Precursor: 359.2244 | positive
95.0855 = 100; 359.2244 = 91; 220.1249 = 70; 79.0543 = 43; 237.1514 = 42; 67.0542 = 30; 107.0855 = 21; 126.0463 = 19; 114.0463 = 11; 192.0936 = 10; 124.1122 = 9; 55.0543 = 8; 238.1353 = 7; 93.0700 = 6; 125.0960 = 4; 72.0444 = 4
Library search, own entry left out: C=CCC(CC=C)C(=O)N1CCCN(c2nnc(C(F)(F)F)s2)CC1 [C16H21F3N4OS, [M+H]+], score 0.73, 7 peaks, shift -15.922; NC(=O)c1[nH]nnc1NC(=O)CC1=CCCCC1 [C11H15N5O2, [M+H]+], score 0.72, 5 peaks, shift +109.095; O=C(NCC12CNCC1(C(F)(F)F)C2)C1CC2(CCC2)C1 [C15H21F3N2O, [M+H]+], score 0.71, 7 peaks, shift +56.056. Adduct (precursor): [M+H]+. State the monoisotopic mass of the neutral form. 358.2169. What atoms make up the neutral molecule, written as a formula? C20H27FN4O. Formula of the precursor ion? C20H28FN4O+. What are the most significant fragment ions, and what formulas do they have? 237.1514 C12H18FN4+, 220.1249 C12H15FN3+, 95.0855 C7H11+, 79.0543 C6H7+, 67.0542 C5H7+. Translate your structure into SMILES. O=C(NC12CCCC1N(c1cc(F)ncn1)CCC2)C1CC2CCCC21. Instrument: Orbitrap ID-X. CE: NCE 20/45/60 merged.
